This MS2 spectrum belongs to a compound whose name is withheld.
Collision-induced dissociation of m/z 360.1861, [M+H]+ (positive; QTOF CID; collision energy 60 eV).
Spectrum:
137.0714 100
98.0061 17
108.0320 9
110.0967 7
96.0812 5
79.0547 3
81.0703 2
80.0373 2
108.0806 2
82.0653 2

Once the [M+H]+ adduct is accounted for, M = 360.1861 - 1.0073 = 359.1788 Da.
48 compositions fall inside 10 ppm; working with C18H25N5OS (+2.3 ppm; RDBE 9).
Explained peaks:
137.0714 C7H9N2O+, loss of C11H17N3S
110.0967 C7H12N+, loss of C11H14N4OS
98.0061 C4H4NS+, loss of C14H22N4O
96.0812 C6H10N+, loss of C12H16N4OS
79.0547 C6H7+, loss of C12H19N5OS
The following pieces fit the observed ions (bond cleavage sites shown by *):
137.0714 *C(=O)c1cc(CCC)n[nH]1
110.0967 *C1CC12CCNCC2
98.0061 *Cc1nccs1
96.0812 *CC1(*)CCNCC1
Match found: C18H25N5OS / CCCc1cc(C(=O)N(Cc2nccs2)C2CC23CCNCC3)[nH]n1
